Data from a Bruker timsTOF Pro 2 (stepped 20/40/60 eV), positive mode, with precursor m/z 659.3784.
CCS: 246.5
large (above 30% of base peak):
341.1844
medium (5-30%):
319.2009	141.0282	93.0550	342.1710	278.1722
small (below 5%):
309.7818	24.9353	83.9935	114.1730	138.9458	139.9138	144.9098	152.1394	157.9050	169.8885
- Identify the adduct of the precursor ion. [2M+Na]+
- Molecule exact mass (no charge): 318.1943
- Proposed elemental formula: C18H26N2O3
- Equivalents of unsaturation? 7
- Candidate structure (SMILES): CCCOc1ccc(CNC(=O)N2CCC23CCOC3)c(C)c1
